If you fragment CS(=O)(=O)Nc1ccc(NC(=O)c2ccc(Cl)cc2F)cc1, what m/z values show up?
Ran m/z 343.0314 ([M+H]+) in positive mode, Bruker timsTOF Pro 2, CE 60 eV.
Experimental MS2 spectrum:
strong (>30%): 156.9860 128.9908 [C6H3ClF+]
medium (5-30%): 109.0398 108.9843 [C6H2Cl+]
weak (<5%): 107.0601 [C6H7N2+] 80.0493
